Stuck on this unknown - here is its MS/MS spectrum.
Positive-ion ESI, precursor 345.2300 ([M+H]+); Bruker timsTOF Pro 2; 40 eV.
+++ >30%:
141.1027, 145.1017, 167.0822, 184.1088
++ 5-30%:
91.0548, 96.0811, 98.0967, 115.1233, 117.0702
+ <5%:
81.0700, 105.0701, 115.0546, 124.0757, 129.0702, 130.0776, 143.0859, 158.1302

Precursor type [M+H]+; M(neutral) = 345.2300 - 1.0073 = 344.2227 Da.
Mass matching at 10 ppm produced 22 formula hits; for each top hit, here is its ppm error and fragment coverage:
C12H28N10S +2.4 ppm, 72%
C19H28N4O2 +4.4 ppm, 99%
C12H25FN10O +8.8 ppm, 70%
Unlike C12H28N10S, C19H28N4O2 can explain m/z 158.1302, namely as C7H16N3O+.
Note: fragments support C19H28N4O2 best. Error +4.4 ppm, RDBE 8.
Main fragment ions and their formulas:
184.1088 C8H14N3O2+, loss of C11H15N
167.0822 C8H11N2O2+, loss of C11H18N2
145.1017 C11H13+, loss of C8H16N4O2
141.1027 C7H13N2O+, loss of C12H16N2O
117.0702 C9H9+, loss of C10H20N4O2
115.1233 C6H15N2+, loss of C13H14N2O2
98.0967 C6H12N+, loss of C13H17N3O2
96.0811 C6H10N+, loss of C13H19N3O2
91.0548 C7H7+, loss of C12H22N4O2; benzyl/tropylium
Substructure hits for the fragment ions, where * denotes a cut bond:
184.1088 *C(=O)N1CCCC(CNC(N)=O)C1
167.0822 *C(=O)NCC1CCCN(C(*)=O)C1
145.1017 *C1CCCCc2ccccc21
117.0702 *CCCc1ccccc1*
Solution: 3-[(carbamoylamino)methyl]-N-{6,7,8,9-tetrahydro-5H-benzo[7]annulen-5-yl}piperidine-1-carboxamide (C19H28N4O2), SMILES NC(=O)NCC1CCCN(C(=O)NC2CCCCc3ccccc32)C1.
